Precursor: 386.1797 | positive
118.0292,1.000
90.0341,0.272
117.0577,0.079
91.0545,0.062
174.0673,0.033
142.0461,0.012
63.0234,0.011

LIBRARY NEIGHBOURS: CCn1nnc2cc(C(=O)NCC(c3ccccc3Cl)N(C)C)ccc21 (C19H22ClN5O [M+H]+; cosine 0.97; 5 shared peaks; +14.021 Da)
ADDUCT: [M+H]+
FORMULA: C20H21F2N5O
FRAGMENTS: 174.0673 C9H8N3O+; 90.0341 C6H4N+
SMILES: CCn1nnc2cc(C(=O)NCC3CCN(c4ccc(F)c(F)c4)C3)ccc21
INSTRUMENT: Bruker timsTOF Pro 2
COLLISION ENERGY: 60 eV
CCS: 195.4
